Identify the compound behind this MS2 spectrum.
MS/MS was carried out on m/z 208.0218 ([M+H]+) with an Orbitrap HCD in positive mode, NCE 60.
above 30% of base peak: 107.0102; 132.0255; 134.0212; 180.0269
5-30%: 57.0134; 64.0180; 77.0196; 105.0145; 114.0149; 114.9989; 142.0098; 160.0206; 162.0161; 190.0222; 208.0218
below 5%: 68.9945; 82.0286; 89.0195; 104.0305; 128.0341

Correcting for [M+H]+, the parent compound comes out at 208.0218 - 1.0073 = 207.0145 Da.
Neutral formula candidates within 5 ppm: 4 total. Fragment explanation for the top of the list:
C7H4F3NO3 +0.9 ppm, 97%
C13H5NS +1.2 ppm, 3%
C10H6FNOS -4.3 ppm, 9%
C5H9N3O2S2 +4.4 ppm, 8%
No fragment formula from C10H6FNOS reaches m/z 134.0212, yet C7H4F3NO3 explains it as C5H3F3N+.
C7H4F3NO3 explains the most fragment signal, so it is taken as the formula (+0.9 ppm, 5 rings plus double bonds).
Interpretation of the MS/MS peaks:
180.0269 C6H5F3NO2+, loss of carbon monoxide (CO)
142.0098 C6H2F2NO+, loss of CH3FO2
134.0212 C5H3F3N+, loss of C2H2O3
114.0149 C5H2F2N+, loss of C2H3FO3
64.0180 C4H2N+, loss of C3H3F3O3
Best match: O=C(O)c1cc(C(F)(F)F)c[nH]c1=O [C7H4F3NO3]
